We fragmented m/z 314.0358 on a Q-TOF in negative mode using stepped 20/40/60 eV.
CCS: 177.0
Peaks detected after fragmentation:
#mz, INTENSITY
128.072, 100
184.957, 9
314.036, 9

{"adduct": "[M-H]-", "formula": "C14H15Cl2NO3", "smiles": "O=C(Cc1ccc(Cl)c(Cl)c1)NC1(C(=O)O)CCCC1", "name": "1-[2-(3,4-dichlorophenyl)acetamido]cyclopentane-1-carboxylic acid"}
